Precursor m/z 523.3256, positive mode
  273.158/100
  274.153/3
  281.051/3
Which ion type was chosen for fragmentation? [2M+Na]+. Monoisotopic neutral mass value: 250.1681. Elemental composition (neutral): C14H22N2O2. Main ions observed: 273.158 C14H22N2NaO2+. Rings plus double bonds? 5. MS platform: Bruker timsTOF Pro 2. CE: 20 eV. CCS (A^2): 239.1.
